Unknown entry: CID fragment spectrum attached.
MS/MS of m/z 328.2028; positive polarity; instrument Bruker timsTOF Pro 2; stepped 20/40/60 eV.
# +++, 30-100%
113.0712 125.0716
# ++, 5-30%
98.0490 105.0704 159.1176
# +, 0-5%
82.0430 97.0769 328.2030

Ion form [M+H]+; neutral M computed as 328.2028 - 1.0073 = 327.1955.
10 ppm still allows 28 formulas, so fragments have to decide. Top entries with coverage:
C16H26FN3O3 -0.9 ppm, 95%
C19H25N3O2 +2.6 ppm, 95%
C9H23F2N9O2 +3.8 ppm, 45%
C12H22FN9O +7.3 ppm, 95%
C16H29N3O2S -7.7 ppm, 95%
Parsimony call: C19H25N3O2 (+2.6 ppm, RDBE 9) beats C16H26FN3O3, which covers the fragments equally but needs more heteroatom kinds.
Working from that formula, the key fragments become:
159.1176 C12H15+, loss of C7H11N3O2
125.0716 C6H9N2O+, loss of C13H17NO
113.0712 C5H9N2O+, loss of C14H17NO
105.0704 C8H9+, loss of C11H17N3O2
98.0490 C4H6N2O+, loss of C15H20NO
Matched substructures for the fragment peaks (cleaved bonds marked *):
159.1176 *C1(c2ccccc2C)CCCC1
125.0716 *Cc1cn(C)nc1OC
113.0712 *c1cn(C)nc1OC
Answer: C19H25N3O2, c1ccc(C)c(C2(C(=O)NCc3cn(C)nc3OC)CCCC2)c1
